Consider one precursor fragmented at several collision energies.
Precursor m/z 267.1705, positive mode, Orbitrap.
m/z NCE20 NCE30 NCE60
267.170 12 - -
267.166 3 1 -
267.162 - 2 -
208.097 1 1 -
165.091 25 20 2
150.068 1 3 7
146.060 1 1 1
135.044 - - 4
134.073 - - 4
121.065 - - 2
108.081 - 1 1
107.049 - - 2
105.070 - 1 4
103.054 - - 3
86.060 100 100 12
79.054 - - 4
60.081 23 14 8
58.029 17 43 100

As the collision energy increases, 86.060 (C4H8NO+) gives way to 58.029 (C2H4NO+) as the dominant ion.
Precursor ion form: [M+H]+. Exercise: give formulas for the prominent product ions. 165.091 C10H13O2+; 86.060 C4H8NO+; 60.081 C3H10N+; 58.029 C2H4NO+. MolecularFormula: C14H22N2O3. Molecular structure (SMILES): CCN(C)C(=O)NCCc1ccc(OC)c(OC)c1.
